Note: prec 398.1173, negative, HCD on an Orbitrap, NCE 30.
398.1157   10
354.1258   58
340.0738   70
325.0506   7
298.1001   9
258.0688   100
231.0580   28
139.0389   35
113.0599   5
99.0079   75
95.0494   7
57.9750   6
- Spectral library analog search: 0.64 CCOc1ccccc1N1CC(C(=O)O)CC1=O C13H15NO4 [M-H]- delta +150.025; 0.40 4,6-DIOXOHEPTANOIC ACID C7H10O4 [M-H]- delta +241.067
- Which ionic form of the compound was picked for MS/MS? [M-H]-
- Identify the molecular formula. C20H21N3O4S
- Note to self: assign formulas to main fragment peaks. 354.1258 C19H20N3O2S-, 113.0599 C6H9O2-, 99.0079 C4H3O3-, 95.0494 C6H7O-
- What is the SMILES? s1cc(-c2c(C)[nH]c3ccc(OC)cc23)nc1NC(=O)C1CC(=O)OC1(C)C
